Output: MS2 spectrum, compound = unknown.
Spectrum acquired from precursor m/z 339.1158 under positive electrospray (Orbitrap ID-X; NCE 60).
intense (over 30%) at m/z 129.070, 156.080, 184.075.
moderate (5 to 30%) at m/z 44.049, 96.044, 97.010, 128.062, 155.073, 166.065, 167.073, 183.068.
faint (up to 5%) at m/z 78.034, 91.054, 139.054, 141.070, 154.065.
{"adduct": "[M+H]+", "neutral_mass": "338.1089", "fragments": "184.075 C12H10NO+; 183.068 C12H9NO+; 156.080 C11H10N+", "formula": "C19H18N2O2S", "groups": "amide, benzene ring, pyridine, thiophene", "smiles": "CN(Cc1cccnc1Oc1ccccc1)C(=O)Cc1cccs1", "name": "N-METHYL-N-[(2-PHENOXYPYRIDIN-3-YL)METHYL]-2-(THIOPHEN-2-YL)ACETAMIDE"}
